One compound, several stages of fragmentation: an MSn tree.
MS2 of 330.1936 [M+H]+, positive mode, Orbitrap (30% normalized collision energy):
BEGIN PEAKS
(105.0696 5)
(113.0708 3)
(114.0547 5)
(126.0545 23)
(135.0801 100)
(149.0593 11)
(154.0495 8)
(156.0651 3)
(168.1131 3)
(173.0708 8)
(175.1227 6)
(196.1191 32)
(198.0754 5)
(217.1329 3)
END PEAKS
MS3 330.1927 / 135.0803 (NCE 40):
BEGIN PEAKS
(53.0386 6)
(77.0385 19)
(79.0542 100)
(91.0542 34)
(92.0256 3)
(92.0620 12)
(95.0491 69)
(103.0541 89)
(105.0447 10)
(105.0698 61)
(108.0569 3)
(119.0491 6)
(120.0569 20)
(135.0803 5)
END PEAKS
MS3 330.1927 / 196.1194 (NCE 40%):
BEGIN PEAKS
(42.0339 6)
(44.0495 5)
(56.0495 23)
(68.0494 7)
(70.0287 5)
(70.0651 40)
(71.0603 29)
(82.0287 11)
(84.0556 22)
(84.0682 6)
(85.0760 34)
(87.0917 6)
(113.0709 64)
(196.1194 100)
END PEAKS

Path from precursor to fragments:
C17H24N5O2+, minus C8H13N5O gives C9H11O+
C17H24N5O2+, minus C9H10O gives C8H14N5O+
- Molecular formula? C17H23N5O2
- Predicted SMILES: COc1cccc(C(C)N2CCN(C(=O)c3cnnn3C)CC2)c1
